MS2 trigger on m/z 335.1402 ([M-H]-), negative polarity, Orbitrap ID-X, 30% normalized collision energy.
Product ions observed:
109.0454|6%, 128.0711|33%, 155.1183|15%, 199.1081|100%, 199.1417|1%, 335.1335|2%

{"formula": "C17H21FN2O4", "smiles": "N(C)(CC(=O)N1CCCC(C(=O)O)C1)C(=O)Cc1ccccc1F"}
